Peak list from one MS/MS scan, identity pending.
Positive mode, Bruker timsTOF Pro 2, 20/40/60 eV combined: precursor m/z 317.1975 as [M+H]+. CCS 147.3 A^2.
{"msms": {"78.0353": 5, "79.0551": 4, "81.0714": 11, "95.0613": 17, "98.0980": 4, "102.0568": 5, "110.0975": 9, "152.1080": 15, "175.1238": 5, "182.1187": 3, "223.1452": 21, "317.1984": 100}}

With [M+H]+ as the ion type, we get M = 317.1975 - 1.0073 = 316.1902.
Accurate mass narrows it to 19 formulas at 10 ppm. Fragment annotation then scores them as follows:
C17H24N4O2 +0.9 ppm, 100%
C14H25FN4O3 -2.7 ppm, 95%
C15H23F3N4 +8.7 ppm, 95%
C13H20N10 +9.4 ppm, 95%
Formula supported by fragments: C17H24N4O2, +0.9 ppm, RDBE 8.
Key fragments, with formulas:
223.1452 C12H19N2O2+, loss of C5H6N2
152.1080 C9H14NO+, loss of C8H11N3O
110.0975 C7H12N+, loss of C10H13N3O2
95.0613 C5H7N2+, loss of C12H18N2O2
81.0714 C6H9+, loss of C11H16N4O2
Substructure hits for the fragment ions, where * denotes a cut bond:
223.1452 *C1CCC(NC(=O)C2CN(C(C)=O)C2)CC1
95.0613 *Nc1ccccn1
81.0714 *C1CCC(*)CC1
The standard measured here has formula C17H24N4O2 and structure CC(=O)N1CC(C(=O)NC2CCC(Nc3ccccn3)CC2)C1.
